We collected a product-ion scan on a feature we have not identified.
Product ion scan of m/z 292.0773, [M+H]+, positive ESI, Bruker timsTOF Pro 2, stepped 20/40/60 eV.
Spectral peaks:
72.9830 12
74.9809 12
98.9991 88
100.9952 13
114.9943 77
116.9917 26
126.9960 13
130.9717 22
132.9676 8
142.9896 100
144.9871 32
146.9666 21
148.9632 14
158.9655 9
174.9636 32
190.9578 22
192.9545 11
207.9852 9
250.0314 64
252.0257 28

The [M+H]+ assignment implies a neutral mass of 292.0773 - 1.0073 = 291.0700 Da.
Taking C12H18ClNO3S from the 46 candidates at 10 ppm (+1.5 ppm error, RDBE 4).
Proposed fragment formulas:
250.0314 C9H13ClNO3S+, loss of propene (C3H6)
190.9578 C6H4ClO3S+, loss of C6H15N
174.9636 C6H4ClO2S+, loss of C6H15NO
158.9655 C6H4ClOS+, loss of C6H15NO2
146.9666 C5H4ClOS+, loss of C7H15NO2
130.9717 C5H4ClS+, loss of C7H15NO3
126.9960 C6H4ClO+, loss of C6H15NO2S
98.9991 C5H4Cl+, loss of C7H15NO3S
On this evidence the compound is 5-chloro-2-propoxy-N-propylbenzene-1-sulfonamide (C12H18ClNO3S), SMILES CCCNS(=O)(=O)c1cc(Cl)ccc1OCCC.
